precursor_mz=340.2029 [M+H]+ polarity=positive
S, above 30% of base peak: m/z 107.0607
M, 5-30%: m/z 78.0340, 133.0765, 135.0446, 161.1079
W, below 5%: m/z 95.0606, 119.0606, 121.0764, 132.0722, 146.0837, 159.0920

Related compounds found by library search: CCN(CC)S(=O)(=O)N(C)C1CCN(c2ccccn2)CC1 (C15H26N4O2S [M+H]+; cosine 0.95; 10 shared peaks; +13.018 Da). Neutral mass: 339.1947. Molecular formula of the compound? C20H25N3O2. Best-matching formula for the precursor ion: C20H26N3O2+. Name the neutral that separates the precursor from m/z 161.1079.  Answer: C10H13NO2. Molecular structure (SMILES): Cc1ccc(OCC(=O)N(C)C2CCN(c3ccccn3)CC2)cc1. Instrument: Bruker timsTOF Pro 2. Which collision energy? 40 eV. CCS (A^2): 178.4.
